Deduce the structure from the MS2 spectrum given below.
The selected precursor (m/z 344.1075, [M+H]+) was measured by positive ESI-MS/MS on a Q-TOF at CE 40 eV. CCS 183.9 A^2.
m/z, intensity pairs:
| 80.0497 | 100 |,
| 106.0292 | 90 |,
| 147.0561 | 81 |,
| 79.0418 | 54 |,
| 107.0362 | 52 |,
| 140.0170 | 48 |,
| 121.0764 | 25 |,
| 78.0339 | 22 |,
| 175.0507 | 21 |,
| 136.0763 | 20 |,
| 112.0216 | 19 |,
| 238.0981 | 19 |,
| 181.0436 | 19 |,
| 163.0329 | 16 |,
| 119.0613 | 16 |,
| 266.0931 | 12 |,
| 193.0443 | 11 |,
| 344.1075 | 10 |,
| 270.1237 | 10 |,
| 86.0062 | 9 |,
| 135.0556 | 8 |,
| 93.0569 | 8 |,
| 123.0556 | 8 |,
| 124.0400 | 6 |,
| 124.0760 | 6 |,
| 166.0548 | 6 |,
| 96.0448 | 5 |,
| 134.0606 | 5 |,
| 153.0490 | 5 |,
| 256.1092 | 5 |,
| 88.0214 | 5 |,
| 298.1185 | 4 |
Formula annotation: C17H17N3O3S
Which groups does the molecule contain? amide; methoxy; thioether; benzene ring; pyridine
What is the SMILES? COc1ccc(NC(=O)C2CSCN2C(=O)c2ccncc2)cc1
